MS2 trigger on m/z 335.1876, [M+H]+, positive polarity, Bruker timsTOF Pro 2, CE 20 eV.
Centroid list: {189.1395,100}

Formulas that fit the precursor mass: C20H22N4O (+2.9 ppm), C16H28ClFN2O2 (-6.0 ppm), C19H26O5 (+6.9 ppm); 31 CHNOPSFCl formulas within 10 ppm
Q: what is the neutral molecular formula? C20H22N4O
Major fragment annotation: 189.1395 C12H17N2+
Canonical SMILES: c1ccc(N2CCN(C(C)c3nc(-c4ccccc4)no3)CC2)cc1
